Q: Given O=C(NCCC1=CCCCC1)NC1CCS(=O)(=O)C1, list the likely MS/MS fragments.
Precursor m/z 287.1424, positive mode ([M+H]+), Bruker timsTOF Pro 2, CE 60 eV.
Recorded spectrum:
<MZ>65.0391 67.0547 79.0547 81.0705 95.0858 109.1017 119.0170 136.0428</MZ>
<intensity>18.6 100.0 43.0 39.6 21.1 30.7 18.3 65.4</intensity>
CCS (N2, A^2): 167.6
